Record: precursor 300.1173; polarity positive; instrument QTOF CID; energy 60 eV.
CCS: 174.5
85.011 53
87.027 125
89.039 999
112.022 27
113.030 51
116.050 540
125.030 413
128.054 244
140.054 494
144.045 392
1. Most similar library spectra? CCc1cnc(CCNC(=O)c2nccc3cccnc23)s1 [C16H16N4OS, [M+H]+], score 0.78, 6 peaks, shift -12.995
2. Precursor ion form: [M+H]+
3. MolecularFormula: C16H17N3OS
4. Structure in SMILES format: CCc1cnc(CCNC(=O)c2cc3ccccc3[nH]2)s1
5. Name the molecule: N-[2-(5-ethyl-1,3-thiazol-2-yl)ethyl]-1H-indole-2-carboxamide
